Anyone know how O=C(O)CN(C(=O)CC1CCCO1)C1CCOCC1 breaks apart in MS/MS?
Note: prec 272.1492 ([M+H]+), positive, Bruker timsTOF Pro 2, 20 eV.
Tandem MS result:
|| Product m/z || Height ||
|| 272.1502 || 191 ||
|| 254.1394 || 36 ||
|| 188.0929 || 82 ||
|| 160.0976 || 999 ||
|| 114.0926 || 44 ||
|| 113.0607 || 33 ||
|| 88.0405 || 62 ||
|| 71.0506 || 66 ||
Collision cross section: 161.6
